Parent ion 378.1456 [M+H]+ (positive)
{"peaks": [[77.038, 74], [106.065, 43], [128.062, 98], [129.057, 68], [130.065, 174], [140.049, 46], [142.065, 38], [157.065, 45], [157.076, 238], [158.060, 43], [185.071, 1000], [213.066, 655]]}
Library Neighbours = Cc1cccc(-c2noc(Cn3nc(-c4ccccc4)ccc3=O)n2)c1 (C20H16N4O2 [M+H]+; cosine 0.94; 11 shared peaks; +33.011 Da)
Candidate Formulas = C15H25Cl2N5O2 (-0.5 ppm), C21H19N3O4 (+2.0 ppm), C19H21F2N3OS (+2.6 ppm), C11H20FN9O3S (-2.8 ppm); 51 CHNOPSFCl formulas within 5 ppm
Formula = C21H19N3O4
Diagnostic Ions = 77.038 = phenyl
Smiles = c1ccc(CC(NC(=O)Cn2nc(-c3ccccc3)ccc2=O)C(=O)O)cc1
Instrument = Orbitrap ID-X, MSn scans merged into one pseudo-MS2
Collision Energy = NCE 15/20/40/60 merged
